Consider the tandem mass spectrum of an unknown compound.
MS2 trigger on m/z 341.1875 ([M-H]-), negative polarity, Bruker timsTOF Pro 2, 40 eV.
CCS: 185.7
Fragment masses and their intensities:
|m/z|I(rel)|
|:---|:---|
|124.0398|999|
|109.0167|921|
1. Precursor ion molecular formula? C20H25N2O3-
2. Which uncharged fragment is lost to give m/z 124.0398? C14H19NO
3. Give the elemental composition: C20H26N2O3
4. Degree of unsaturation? 9
5. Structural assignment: COc1ncccc1OCC(=O)Nc1c(C(C)C)cccc1C(C)C
